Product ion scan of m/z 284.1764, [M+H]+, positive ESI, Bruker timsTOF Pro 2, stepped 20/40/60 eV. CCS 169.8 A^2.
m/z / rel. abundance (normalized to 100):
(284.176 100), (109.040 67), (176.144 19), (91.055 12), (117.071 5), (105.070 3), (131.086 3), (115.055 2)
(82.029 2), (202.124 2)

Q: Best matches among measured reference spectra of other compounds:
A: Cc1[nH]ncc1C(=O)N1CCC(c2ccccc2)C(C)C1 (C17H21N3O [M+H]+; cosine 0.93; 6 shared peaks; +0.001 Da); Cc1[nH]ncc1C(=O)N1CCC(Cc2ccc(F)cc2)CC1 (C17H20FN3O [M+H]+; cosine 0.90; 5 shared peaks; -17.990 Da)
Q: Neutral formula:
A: C17H21N3O
Q: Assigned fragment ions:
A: 176.144 C12H18N+, 109.040 C5H5N2O+, 91.055 C7H7+
Q: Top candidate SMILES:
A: Cc1[nH]ncc1C(=O)N1CCCC(c2ccccc2)CC1
Q: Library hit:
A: 1-(5-methyl-1H-pyrazole-4-carbonyl)-4-phenylazepane
